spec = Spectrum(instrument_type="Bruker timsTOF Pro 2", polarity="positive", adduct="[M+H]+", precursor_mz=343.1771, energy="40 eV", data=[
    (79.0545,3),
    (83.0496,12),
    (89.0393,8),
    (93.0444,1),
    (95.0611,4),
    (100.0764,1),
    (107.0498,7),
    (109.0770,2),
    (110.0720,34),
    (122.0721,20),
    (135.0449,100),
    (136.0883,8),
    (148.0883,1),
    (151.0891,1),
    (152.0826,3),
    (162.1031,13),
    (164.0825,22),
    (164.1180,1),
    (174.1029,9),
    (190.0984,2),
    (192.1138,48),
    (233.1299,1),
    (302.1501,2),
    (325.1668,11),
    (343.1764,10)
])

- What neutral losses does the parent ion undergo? H2O (water) to 325.1668
- Top-ranked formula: C18H22N4O3
- Annotation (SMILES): Cc1nccc(NC2COCCC2NC(=O)c2ccc(CO)cc2)n1
